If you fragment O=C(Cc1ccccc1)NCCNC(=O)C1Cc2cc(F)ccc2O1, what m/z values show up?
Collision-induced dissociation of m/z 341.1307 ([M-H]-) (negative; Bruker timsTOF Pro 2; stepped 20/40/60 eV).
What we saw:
large | 137.0411; 223.0893; 341.1311
medium | 135.0248; 162.0361
small | 91.0555; 176.0525; 177.1025
